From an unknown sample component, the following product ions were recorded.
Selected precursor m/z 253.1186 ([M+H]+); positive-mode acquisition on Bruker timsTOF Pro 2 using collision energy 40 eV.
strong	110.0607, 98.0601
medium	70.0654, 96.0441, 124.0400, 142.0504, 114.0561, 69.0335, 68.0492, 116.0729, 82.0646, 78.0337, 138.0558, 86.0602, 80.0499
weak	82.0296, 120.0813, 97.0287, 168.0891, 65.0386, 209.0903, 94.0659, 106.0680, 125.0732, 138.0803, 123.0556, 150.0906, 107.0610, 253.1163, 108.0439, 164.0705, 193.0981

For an [M+H]+ ion, the uncharged species has mass 253.1186 - 1.0073 = 252.1113 Da.
10 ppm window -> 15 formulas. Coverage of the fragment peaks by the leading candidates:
C12H16N2O4 +1.3 ppm, 96%
C13H12N6 -4.0 ppm, 79%
C10H13FN6O -8.6 ppm, 90%
Assigning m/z 114.0561 as C5H8NO2+ works for C12H16N2O4; the same peak has no subformula in C10H13FN6O.
Best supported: C12H16N2O4, mass error +1.3 ppm, RDBE 6.
Major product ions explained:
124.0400 C6H6NO2+, loss of C6H11NO2
110.0607 C6H8NO+, loss of C6H9NO3
98.0601 C5H8NO+, loss of C7H9NO3
96.0441 C5H6NO+, loss of C7H11NO3
70.0654 C4H8N+, loss of C8H9NO4; pyrrolinium (proline/pyrrolidine immonium)
Top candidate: 1-[2-(3,5-dimethyl-1,2-oxazol-4-yl)acetyl]pyrrolidine-3-carboxylic acid, C12H16N2O4, SMILES Cc1noc(C)c1CC(=O)N1CCC(C(=O)O)C1
